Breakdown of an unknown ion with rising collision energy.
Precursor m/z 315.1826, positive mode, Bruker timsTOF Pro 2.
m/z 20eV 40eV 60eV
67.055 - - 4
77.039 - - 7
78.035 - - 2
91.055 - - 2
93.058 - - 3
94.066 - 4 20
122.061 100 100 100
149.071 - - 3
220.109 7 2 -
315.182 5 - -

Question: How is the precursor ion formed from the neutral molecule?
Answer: [M+H]+
Question: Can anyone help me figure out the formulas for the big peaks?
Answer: 122.061 C7H8NO+, 94.066 C6H8N+
Question: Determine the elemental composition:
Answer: C17H22N4O2
Question: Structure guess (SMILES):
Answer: Cc1nnc(C2CC23CCN(C(=O)c2ccc(C)n2C)CC3)o1
Question: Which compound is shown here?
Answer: 6-(1,5-dimethyl-1H-pyrrole-2-carbonyl)-1-(5-methyl-1,3,4-oxadiazol-2-yl)-6-azaspiro[2.5]octane
